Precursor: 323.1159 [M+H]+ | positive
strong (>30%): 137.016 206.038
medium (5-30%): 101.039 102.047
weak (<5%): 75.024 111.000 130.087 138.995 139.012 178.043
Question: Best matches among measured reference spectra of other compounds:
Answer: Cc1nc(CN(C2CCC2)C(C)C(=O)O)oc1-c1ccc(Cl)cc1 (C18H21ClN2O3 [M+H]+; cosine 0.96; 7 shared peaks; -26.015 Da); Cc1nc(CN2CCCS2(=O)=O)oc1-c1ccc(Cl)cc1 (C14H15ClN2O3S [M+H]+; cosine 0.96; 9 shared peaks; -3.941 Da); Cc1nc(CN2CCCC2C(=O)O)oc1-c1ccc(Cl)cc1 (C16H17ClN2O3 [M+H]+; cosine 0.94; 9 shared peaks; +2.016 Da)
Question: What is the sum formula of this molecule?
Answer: C16H19ClN2O3
Question: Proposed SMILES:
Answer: Cc1nc(CN(CC(=O)O)C(C)C)oc1-c1ccc(Cl)cc1
Question: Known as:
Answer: 2-({[5-(4-chlorophenyl)-4-methyl-1,3-oxazol-2-yl]methyl}(propan-2-yl)amino)acetic acid
Question: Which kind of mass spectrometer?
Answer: Bruker timsTOF Pro 2
Question: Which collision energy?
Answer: stepped 20/40/60 eV
Question: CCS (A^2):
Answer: 178.0
